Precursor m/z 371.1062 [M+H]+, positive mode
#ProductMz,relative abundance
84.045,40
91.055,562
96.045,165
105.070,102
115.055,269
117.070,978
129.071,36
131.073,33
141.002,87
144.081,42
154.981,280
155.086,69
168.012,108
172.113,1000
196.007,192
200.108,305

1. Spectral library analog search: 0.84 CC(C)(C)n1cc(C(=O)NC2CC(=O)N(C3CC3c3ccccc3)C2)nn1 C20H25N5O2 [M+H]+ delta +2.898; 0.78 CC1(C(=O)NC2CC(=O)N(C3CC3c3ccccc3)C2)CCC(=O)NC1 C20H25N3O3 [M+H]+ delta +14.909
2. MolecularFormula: C19H18N2O4S
3. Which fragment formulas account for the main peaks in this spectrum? 200.108 C13H14NO+; 196.007 C8H6NO3S+; 172.113 C12H14N+; 154.981 C6H3O3S+; 117.070 C9H9+; 115.055 C9H7+; 96.045 C5H6NO+; 91.055 C7H7+
4. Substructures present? carboxylic acid, amide, lactam, benzene ring, thiophene
5. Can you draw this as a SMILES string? C1(N2CC(NC(=O)c3ccc(C(=O)O)s3)CC2=O)CC1c1ccccc1
6. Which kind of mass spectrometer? Bruker timsTOF Pro 2
7. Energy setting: 40 eV
8. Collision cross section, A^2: 193.1
